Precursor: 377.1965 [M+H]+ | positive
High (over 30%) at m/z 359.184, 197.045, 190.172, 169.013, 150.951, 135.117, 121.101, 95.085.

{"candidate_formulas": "C18H29FO7 (-1.4 ppm), C21H28O6 (+1.7 ppm), C19H25FN4O3 (-4.9 ppm); 34 CHNOPSFCl formulas within 5 ppm", "formula": "C21H28O6", "fragments": "359.184 C21H27O5+, 197.045 C9H9O5+, 190.172 C14H22+, 169.013 C7H5O5+, 135.117 C10H15+, 121.101 C9H13+, 95.085 C7H11+", "smiles": "CC12CCC3C(C)(C)C(O)CCC3(C)C1Cc1c(oc(C(=O)O)cc1=O)O2", "instrument": "Orbitrap ID-X", "collision_energy": "30% (normalized)"}
